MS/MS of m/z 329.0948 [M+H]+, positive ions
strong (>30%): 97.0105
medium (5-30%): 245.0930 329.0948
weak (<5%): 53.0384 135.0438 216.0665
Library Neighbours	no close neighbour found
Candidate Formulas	C20H12F4 (0.0 ppm), C10H10F6N6 (+1.2 ppm), C17H16N2O3S (-2.0 ppm), C8H18FN6O3PS (-2.3 ppm), C25H12O (-3.9 ppm); 43 CHNOPSFCl formulas within 5 ppm
Formula	C17H16N2O3S
Precursor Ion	C17H17N2O3S+
Fragments	245.0930 C13H13N2O3+; 97.0105 C5H5S+
Smiles	COc1ccc(-c2cc(CC(=O)NCc3cccs3)no2)cc1
Instrument	Orbitrap ID-X
Collision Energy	NCE 15/20/60 merged
